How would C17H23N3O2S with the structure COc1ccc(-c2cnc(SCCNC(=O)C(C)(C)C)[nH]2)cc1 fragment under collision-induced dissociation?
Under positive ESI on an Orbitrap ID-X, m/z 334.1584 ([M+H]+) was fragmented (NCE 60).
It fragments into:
mz,intensity
44.0493,5
57.0695,23
72.0439,8
128.1064,100
207.0582,4
